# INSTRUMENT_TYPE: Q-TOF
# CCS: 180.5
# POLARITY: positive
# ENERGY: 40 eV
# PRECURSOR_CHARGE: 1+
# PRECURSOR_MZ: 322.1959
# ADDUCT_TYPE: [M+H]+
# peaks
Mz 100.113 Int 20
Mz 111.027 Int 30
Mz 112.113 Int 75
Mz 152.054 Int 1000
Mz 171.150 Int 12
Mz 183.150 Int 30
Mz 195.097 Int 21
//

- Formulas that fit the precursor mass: C17H27N3OS (+3.5 ppm), C14H25F2N3O3 (+6.9 ppm), C14H23N7O2 (-8.4 ppm), C18H28NO2P (+8.9 ppm); 19 CHNOPSFCl formulas within 10 ppm
- Molecular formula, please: C17H27N3OS
- Product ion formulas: 183.150 C10H19N2O+, 152.054 C8H10NS+, 112.113 C7H14N+
- Substructures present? amide; tertiary amine; piperidine; thiazole
- SMILES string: CC1CCCN(C(=O)CN(C)Cc2nc3c(s2)CCCC3)C1
- Best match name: 2-{methyl[(4,5,6,7-tetrahydro-1,3-benzothiazol-2-yl)methyl]amino}-1-(3-methylpiperidin-1-yl)ethan-1-one
